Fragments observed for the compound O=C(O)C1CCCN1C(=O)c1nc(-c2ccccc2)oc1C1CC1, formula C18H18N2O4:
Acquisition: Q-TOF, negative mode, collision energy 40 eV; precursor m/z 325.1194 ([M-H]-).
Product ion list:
m [5–30 %]: m/z 101.039, 116.050 [C8H6N-], 121.027, 136.077, 168.045 [C11H6NO-], 184.042 [C11H6NO2-]
s [> 30 %]: m/z 184.077 [C12H10NO-], 281.130 [C17H17N2O2-]
